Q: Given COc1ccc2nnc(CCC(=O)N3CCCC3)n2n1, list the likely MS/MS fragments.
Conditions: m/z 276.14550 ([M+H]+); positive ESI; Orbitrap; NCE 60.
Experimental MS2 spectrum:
- m/z=69.03342 | intensity=7 | ion=C4H5O+
- m/z=82.02870 | intensity=3 | ion=C4H4NO+
- m/z=92.02566 | intensity=10 | ion=C6H4O+
- m/z=163.06158 | intensity=100 | ion=C7H7N4O+
- m/z=177.07736 | intensity=9 | ion=C8H9N4O+
- m/z=205.07234 | intensity=7 | ion=C9H9N4O2+
